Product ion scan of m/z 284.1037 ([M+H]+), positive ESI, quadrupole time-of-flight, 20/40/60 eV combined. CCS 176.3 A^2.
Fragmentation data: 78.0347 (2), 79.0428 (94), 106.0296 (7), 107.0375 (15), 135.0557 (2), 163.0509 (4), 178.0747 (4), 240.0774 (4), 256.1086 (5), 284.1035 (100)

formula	C15H13N3O3
name	4-[3-(3,4-dimethoxyphenyl)-1,2,4-oxadiazol-5-yl]pyridine
smiles	COc1ccc(-c2noc(-c3ccncc3)n2)cc1OC
